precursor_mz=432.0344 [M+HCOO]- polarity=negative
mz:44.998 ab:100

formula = C13H18BrN5O2S
precursor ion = C14H19BrN5O4S-
rdbe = 7
smiles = CCn1cc(S(=O)(=O)N2CC(Cn3cc(Br)cn3)C2)nc1C
instrument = Orbitrap ID-X
collision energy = 15% (normalized)
